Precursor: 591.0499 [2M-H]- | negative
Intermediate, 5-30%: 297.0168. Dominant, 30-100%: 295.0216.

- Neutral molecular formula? C12H12N2O3S2
- Precursor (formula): C24H23N4O6S4-
- Which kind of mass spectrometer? Bruker timsTOF Pro 2
- CE: 20 eV
- CCS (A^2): 221.8
